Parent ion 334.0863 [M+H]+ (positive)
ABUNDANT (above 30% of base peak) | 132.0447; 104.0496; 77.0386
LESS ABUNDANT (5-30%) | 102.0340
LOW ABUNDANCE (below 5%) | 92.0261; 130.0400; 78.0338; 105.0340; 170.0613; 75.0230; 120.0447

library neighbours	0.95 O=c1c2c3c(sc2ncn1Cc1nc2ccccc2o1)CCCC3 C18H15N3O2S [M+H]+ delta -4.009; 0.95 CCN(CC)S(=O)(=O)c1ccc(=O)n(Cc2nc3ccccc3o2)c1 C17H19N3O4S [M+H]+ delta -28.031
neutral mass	333.0783
candidate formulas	C8H21ClN5O3PS (-0.3 ppm), C15H15N3O4S (+2.1 ppm), C18H12ClN5 (+2.7 ppm), C9H18Cl2FN5O3 (+5.9 ppm); 76 CHNOPSFCl formulas within 10 ppm
formula	C15H15N3O4S
precursor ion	C15H16N3O4S+
fragments	132.0447 C8H6NO+, 104.0496 C7H6N+, 77.0386 C6H5+
groups	sulfonamide, benzene ring, pyridine
smiles	CN(C)S(=O)(=O)c1ccc(=O)n(Cc2nc3ccccc3o2)c1
instrument	Bruker timsTOF Pro 2
collision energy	60 eV
ccs	178.1
